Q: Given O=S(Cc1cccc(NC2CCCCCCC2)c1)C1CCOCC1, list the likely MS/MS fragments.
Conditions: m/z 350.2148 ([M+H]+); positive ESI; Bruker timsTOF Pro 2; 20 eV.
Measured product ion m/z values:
strong (>30%): 106.066 [C7H8N+] 240.106 [C12H18NO2S+] 217.183 [C15H23N+]
medium (5-30%): 216.175 [C15H22N+]
weak (<5%): 111.117 [C8H15+] 350.216 [C20H32NO2S+] 156.048 [C7H10NOS+]
